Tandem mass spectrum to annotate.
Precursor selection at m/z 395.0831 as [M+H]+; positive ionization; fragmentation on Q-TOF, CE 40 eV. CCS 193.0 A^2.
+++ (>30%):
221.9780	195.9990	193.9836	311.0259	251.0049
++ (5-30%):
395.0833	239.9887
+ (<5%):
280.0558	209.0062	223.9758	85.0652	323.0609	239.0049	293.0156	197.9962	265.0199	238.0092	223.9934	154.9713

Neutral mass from [M+H]+: 395.0831 - 1.0073 = 394.0758 Da.
Accurate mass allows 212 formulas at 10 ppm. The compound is C18H19ClN2O4S (+1.1 ppm, 10 rings plus double bonds).
Working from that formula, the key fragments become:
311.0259 C13H12ClN2O3S+, loss of C5H8O
251.0049 C11H8ClN2OS+, loss of C7H12O3
221.9780 C10H5ClNOS+, loss of C8H15NO3
195.9990 C9H7ClNS+, loss of C9H13NO4
193.9836 C9H5ClNS+, loss of C9H15NO4
Explained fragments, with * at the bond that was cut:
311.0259 *N(CCC(=O)O)C(=O)c1cnc(-c2ccccc2Cl)s1
251.0049 *CN(*)C(=O)c1cnc(-c2ccccc2Cl)s1
221.9780 *C(=O)c1cnc(-c2ccccc2Cl)s1
195.9990 *c1cnc(-c2ccccc2Cl)s1
Annotation: O=C(O)CCN(C(=O)c1cnc(-c2ccccc2Cl)s1)C1CCOCC1, C18H19ClN2O4S
